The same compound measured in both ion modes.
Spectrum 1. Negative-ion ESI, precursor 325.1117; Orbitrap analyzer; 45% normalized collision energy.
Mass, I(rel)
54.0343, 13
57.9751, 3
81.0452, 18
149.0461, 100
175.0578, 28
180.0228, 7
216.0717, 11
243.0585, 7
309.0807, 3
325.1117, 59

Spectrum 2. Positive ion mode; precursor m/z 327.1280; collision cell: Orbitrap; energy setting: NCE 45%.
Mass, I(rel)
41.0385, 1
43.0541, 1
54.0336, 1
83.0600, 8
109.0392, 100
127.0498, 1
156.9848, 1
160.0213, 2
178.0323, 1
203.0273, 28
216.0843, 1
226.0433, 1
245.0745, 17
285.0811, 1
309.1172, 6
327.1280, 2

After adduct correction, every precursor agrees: 326.1190 from 325.1117 as [M-H]-; 326.1207 from 327.1280 as [M+H]+.
Formula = C17H18N4OS
Fragments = from the [M-H]- precursor, 243.0585 C13H11N2OS-; 216.0717 C12H12N2S-; 81.0452 C4H5N2-
Smiles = CC(C)c1ccc(-c2csc(NC(=O)c3ccnn3C)n2)cc1
